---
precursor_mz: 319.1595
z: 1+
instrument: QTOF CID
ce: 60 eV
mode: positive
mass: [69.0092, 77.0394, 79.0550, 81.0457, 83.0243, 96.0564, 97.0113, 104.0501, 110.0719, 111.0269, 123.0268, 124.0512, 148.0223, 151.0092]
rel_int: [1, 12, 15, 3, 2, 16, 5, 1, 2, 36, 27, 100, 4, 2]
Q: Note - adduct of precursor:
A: [M+H]+
Q: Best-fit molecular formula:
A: C16H22N4OS
Q: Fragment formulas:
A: 124.0512 C5H6N3O+, 123.0268 C7H7S+, 111.0269 C6H7S+, 97.0113 C5H5S+, 96.0564 C4H6N3+
Q: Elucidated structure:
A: CCC(C)n1nc(NC(=O)N2CCc3sccc3C2)cc1C
